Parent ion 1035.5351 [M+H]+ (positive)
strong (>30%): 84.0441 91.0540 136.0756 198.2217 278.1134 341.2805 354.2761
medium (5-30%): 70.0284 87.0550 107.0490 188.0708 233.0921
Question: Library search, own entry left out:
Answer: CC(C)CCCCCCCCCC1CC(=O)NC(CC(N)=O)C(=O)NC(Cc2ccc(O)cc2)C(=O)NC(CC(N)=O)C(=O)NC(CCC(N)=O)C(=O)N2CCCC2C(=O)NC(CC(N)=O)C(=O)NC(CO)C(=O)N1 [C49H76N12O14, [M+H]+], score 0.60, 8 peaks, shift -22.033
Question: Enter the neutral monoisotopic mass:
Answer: 1034.5284
Question: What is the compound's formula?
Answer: C47H74N10O16
Question: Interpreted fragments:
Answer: 136.0756 C8H10NO+, 107.0490 C7H7O+, 91.0540 C7H7+
Question: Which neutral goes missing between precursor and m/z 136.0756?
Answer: C39H65N9O15
Question: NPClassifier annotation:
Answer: Amino acids and Peptides / Oligopeptides
Question: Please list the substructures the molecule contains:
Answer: carboxylic acid, amide, lactam, phenol, alcohol, benzene ring, long alkyl chain
Question: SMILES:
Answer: CC(C)CCCCCCCCCC1CC(=O)NC(CC(N)=O)C(=O)NC(Cc2ccc(O)cc2)C(=O)NC(CC(N)=O)C(=O)NC(CO)C(=O)NC(CCC(=O)O)C(=O)NC(CO)C(=O)NC(C(C)O)C(=O)N1
Question: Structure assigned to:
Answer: Bacillomycin Lc 2
Question: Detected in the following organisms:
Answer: Bacillus subtilis
Question: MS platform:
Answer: Orbitrap ID-X
Question: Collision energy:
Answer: stepped or merged NCE 20/30/60
